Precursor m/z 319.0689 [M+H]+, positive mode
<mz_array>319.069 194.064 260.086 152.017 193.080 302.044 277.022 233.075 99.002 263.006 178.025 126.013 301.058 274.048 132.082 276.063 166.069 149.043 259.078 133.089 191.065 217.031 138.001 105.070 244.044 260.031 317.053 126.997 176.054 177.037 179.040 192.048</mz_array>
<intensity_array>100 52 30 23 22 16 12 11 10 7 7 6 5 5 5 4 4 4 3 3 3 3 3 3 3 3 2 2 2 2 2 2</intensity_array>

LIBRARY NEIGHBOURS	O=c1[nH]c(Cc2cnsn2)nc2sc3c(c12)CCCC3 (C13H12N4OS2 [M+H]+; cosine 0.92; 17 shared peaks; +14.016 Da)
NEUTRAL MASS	318.0609
CANDIDATE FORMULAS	C17H13F2O2P (-1.6 ppm), C14H14N4OS2 (+2.3 ppm), C8H19ClN4O3S2 (+9.2 ppm); 83 CHNOPSFCl formulas within 10 ppm
FORMULA	C14H14N4OS2
SMILES	CC1CCc2c(sc3nc(Cc4cnsn4)[nH]c(=O)c23)C1
INSTRUMENT	Bruker timsTOF Pro 2
COLLISION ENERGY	40 eV
CCS	171.4
